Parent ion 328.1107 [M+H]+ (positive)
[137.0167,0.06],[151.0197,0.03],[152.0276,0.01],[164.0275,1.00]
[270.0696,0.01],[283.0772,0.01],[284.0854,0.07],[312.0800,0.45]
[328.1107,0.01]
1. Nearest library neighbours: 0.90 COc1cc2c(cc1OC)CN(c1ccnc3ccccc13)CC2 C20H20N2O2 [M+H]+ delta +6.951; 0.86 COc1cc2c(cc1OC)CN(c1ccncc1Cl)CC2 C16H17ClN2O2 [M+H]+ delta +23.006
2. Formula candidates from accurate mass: C17H17N3O2S (-2.2 ppm), C17H14F5N (-3.7 ppm), C10H17N9S2 (-4.3 ppm); 29 CHNOPSFCl formulas within 5 ppm
3. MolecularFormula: C17H17N3O2S
4. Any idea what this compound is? 6,7-dimethoxy-2-{[1,3]thiazolo[4,5-c]pyridin-2-yl}-1,2,3,4-tetrahydroisoquinoline
5. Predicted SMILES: COc1cc2c(cc1OC)CN(c1nc3cnccc3s1)CC2
6. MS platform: Orbitrap ID-X
7. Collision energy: NCE 60%
